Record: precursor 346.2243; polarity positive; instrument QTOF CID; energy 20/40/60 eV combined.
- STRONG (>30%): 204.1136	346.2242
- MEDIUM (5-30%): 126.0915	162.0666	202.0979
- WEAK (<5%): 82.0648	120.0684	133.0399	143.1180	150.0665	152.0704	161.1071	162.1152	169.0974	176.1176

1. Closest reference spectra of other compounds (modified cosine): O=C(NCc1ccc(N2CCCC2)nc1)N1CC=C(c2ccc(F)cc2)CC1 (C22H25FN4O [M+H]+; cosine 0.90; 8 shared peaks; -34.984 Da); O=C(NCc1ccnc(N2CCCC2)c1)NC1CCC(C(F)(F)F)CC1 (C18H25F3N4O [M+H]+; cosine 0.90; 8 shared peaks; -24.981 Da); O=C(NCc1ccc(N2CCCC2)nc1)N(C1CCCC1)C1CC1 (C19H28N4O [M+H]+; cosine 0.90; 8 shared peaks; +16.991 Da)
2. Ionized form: [M+H]+
3. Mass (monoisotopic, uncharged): 345.2165
4. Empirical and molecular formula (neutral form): C18H27N5O2
5. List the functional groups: amide; urea; pyridine; piperidine; pyrrolidine
6. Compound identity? 4-(carbamoylmethyl)-N-{[2-(pyrrolidin-1-yl)pyridin-4-yl]methyl}piperidine-1-carboxamide
7. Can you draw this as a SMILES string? NC(=O)CC1CCN(C(=O)NCc2ccnc(N3CCCC3)c2)CC1
